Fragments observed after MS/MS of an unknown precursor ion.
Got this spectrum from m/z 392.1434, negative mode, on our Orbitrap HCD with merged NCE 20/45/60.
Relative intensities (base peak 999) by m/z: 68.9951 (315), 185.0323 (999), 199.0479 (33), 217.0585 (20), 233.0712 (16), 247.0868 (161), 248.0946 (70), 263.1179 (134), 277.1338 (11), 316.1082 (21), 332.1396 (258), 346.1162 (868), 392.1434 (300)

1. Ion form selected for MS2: [M-H]-
2. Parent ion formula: C22H22N3O2S-
3. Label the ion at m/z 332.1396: C20H18N3O2-
4. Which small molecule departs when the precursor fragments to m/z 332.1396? C2H4S
5. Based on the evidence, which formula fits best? C22H23N3O2S
6. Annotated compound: N-(3-METHOXYPHENYL)-6-METHYL-2-(THIOMORPHOLINE-4-CARBONYL)QUINOLIN-4-AMINE
7. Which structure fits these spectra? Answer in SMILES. COc1cccc(Nc2cc(C(=O)N3CCSCC3)nc3ccc(C)cc23)c1
